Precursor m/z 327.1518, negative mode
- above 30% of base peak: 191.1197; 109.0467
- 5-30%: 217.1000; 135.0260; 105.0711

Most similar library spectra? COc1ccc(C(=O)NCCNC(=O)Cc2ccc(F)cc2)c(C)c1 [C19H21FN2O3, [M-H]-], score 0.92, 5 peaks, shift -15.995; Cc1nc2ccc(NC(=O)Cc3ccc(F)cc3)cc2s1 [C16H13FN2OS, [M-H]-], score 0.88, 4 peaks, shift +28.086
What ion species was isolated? [M-H]-
Candidate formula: C19H21FN2O2
What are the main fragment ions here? 217.1000 C12H13N2O2-, 135.0260 C8H4FO-, 109.0467 C7H6F-, 105.0711 C8H9-
To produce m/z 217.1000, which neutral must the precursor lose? C7H7F
Which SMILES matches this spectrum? c1ccc(CC(=O)NCC(=O)NCc2ccc(CC)cc2)cc1F
Instrument: Bruker timsTOF Pro 2
Energy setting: 40 eV
Collision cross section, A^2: 182.8
